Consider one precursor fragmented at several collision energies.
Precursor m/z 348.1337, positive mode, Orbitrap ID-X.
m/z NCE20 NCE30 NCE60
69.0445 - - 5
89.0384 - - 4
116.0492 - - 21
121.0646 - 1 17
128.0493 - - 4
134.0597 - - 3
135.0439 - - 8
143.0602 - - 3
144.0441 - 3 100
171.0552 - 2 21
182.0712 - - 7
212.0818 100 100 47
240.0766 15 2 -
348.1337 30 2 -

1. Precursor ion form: [M+H]+
2. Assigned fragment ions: 240.0766 C13H10N3O2+, 212.0818 C12H10N3O+, 121.0646 C8H9O+, 116.0492 C8H6N+
3. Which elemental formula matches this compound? C20H17N3O3
4. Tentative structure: COc1ccc(C(=O)Cn2c(-c3nnc(C)o3)cc3ccccc32)cc1
